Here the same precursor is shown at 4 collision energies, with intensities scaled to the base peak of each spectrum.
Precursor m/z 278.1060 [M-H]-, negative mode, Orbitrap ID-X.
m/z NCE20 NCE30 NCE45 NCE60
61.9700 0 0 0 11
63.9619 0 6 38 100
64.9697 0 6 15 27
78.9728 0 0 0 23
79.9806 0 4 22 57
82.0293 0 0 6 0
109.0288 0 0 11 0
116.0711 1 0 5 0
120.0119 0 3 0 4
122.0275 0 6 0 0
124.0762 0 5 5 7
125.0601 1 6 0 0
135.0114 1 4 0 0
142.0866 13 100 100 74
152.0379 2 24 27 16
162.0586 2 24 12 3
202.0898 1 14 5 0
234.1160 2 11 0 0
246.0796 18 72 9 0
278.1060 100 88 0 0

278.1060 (C11H20NO5S-) is most intense at low collision energy but is overtaken by 63.9619 (O2S-) at high collision energy.
FRAGMENTS: 246.0796 C10H16NO4S-; 234.1160 C10H20NO3S-; 202.0898 C9H16NO2S-; 162.0586 C6H12NO2S-; 152.0379 C4H10NO3S-; 142.0866 C7H12NO2-; 109.0288 C6H5O2-; 79.9806 H2NO2S-
FORMULA: C11H21NO5S
SMILES: O(C)CC(C)S(=O)(=O)NC1CCC(C(=O)O)CC1
